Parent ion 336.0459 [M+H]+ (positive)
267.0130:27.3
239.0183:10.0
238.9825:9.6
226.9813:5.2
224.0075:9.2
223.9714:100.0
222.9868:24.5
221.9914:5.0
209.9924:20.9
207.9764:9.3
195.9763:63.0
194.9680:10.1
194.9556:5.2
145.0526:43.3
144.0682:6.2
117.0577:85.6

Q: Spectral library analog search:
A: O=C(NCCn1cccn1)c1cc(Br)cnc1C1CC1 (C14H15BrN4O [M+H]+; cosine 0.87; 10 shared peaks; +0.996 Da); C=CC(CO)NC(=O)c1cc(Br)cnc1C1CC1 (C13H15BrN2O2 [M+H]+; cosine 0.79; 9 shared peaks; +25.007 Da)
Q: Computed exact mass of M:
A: 335.0382
Q: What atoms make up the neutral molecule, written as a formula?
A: C13H14BrN5O
Q: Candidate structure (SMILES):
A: O=C(NCCn1ccnn1)c1cc(Br)cnc1C1CC1
Q: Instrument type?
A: Bruker timsTOF Pro 2
Q: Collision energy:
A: 40 eV
Q: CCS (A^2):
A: 167.8
